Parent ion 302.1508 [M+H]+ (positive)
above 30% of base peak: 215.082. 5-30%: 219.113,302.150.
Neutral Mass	301.1426
Formula	C16H19N3O3
Fragments	219.113 C12H15N2O2+; 215.082 C12H11N2O2+
Smiles	Cc1cc(CNc2cccc(C(=O)N3CCOCC3)c2)no1
Instrument	Bruker timsTOF Pro 2
Collision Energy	20 eV
Ccs	168.5
